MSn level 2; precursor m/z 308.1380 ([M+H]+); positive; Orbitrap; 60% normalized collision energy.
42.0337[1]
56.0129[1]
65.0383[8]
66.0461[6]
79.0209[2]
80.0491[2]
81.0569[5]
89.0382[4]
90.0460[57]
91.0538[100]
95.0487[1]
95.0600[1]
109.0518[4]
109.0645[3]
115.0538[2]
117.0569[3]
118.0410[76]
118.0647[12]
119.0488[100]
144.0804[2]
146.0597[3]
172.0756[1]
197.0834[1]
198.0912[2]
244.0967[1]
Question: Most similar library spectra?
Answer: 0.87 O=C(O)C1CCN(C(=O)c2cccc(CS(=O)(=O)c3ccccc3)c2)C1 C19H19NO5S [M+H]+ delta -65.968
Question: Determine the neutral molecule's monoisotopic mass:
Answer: 307.1321
Question: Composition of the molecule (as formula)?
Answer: C18H17N3O2
Question: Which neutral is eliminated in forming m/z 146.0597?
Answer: C9H10N2O
Question: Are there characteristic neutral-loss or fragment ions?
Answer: 91.0538 = benzyl/tropylium
Question: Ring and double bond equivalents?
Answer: 12
Question: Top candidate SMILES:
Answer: Cc1ccc(OCc2cccc(C(=O)N3CC(C#N)C3)c2)cn1
